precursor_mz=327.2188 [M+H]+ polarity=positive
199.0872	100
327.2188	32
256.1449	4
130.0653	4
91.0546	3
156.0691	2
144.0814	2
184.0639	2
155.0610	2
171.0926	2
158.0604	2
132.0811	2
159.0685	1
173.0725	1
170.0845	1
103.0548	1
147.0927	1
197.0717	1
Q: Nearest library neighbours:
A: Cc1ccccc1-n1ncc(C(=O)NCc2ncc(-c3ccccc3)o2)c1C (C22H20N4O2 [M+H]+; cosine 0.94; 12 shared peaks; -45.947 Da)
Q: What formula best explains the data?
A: C19H26N4O
Q: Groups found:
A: amide; tertiary amine; benzene ring; pyrazole
Q: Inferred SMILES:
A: CCN1CCCN(C(=O)c2cnn(-c3ccccc3C)c2C)CC1
Q: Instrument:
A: Bruker timsTOF Pro 2
Q: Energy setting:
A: stepped 20/40/60 eV
Q: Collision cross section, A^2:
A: 182.8
